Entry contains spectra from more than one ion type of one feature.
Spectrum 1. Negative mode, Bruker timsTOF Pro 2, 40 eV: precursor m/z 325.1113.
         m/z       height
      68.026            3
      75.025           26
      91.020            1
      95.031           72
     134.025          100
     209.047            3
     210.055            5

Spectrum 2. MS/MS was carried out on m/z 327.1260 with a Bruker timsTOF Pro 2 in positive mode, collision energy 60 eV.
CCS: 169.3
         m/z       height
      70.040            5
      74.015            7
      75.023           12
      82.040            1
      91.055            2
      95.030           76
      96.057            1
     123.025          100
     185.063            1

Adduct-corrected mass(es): 326.1186 from 325.1113 as [M-H]-, 326.1187 from 327.1260 as [M+H]+.
Formula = C17H15FN4O2
Fragments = from the [M+H]+ precursor, 123.025 C7H4FO+; 95.030 C6H4F+; 75.023 C6H3+; 70.040 C2H4N3+
Smiles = c1ccc(NC(=O)c2ccccc2F)cc1OCCn1cncn1
